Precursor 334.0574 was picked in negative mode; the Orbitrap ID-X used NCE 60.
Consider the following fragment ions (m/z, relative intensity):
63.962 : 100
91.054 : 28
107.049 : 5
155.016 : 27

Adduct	[M-H]-
Formula	C16H17NO3S2
Smiles	COc1cccc(C(=S)NCS(=O)(=O)c2ccc(C)cc2)c1
